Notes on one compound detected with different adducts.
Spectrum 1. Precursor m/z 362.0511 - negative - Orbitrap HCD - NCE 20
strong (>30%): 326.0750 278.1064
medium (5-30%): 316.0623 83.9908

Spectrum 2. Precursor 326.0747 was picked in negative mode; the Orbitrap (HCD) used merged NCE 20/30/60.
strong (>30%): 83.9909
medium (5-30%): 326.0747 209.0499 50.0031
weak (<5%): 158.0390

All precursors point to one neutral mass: 327.0817 from 362.0511 as [M+Cl]-, 327.0820 from 326.0747 as [M-H]-.
{"formula": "C12H17N5O2S2", "fragments": "from the [M-H]- precursor, 209.0499 C8H9N4OS-, 158.0390 C5H8N3OS-, 83.9909 C3H2NS-", "smiles": "COCCc1nsc(NC(C)CNC(=O)c2ccsn2)n1"}
